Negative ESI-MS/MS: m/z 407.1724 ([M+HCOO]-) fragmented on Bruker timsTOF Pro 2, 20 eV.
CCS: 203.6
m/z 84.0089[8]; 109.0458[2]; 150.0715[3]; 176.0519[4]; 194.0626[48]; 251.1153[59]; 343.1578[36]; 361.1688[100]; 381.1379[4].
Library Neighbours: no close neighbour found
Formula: C18H23FN4O3
Smiles: O=C(NCC(O)Cc1cccc(F)c1)Nc1cnn(CC2CCCO2)c1
